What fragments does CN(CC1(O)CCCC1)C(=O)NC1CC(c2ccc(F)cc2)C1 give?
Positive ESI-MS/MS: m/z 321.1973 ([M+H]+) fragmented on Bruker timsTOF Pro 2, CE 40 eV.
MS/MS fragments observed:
79.055 6
81.071 24 C6H9+
109.046 12 C7H6F+
112.113 100 C7H14N+
129.070 2 C10H9+
147.061 2 C10H8F+
149.077 18 C10H10F+
Collision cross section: 185.9
